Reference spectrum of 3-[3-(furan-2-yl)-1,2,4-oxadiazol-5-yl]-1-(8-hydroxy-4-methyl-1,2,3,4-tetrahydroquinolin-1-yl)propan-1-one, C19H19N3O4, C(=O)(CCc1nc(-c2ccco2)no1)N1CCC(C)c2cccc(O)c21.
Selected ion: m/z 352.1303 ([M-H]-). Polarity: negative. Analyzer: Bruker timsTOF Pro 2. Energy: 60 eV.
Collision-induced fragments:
STRONG [>30%] | 134.061 [C8H8NO-],162.093 [C10H12NO-]
MEDIUM [5-30%] | 120.046 [C7H6NO-],132.046 [C8H6NO-],160.077 [C10H10NO-]
WEAK [<5%] | 96.010,118.029 [C7H4NO-],144.046 [C9H6NO-],146.062 [C9H8NO-],147.068,158.061 [C10H8NO-]
